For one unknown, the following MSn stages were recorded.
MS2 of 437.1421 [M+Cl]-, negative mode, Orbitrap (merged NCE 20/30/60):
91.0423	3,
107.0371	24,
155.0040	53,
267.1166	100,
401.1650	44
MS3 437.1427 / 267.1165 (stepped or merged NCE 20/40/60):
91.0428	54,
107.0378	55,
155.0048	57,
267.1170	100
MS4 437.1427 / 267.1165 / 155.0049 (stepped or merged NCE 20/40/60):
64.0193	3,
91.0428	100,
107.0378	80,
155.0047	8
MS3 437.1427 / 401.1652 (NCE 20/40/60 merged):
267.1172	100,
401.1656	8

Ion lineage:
C20H26ClN4O3S-, minus C7H7ClN2O gives C13H19N2O2S-, minus C7H14N gives C6H5NO2S-
C20H26ClN4O3S-, minus ClH gives C20H25N4O3S-
{"formula": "C20H26N4O3S", "smiles": "CC1CC(C)CN(S(=O)(=O)c2ccc(NC(=O)NCc3cccnc3)cc2)C1"}
